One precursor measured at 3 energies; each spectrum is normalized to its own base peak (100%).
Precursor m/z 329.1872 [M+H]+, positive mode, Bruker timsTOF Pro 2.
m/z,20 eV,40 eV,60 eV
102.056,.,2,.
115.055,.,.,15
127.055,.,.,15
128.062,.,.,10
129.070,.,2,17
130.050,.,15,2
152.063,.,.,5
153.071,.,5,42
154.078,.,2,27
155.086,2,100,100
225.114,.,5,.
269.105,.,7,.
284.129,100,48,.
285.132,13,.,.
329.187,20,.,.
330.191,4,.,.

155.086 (C12H11+) becomes the base peak at high energy, while 284.129 (C17H18NO3+) holds that role at low energy.
Which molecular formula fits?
C19H24N2O3
Chemical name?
2-{N-[2-(dimethylamino)ethyl]-2-(naphthalen-2-yl)propanamido}acetic acid
Please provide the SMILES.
CC(C(=O)N(CCN(C)C)CC(=O)O)c1ccc2ccccc2c1
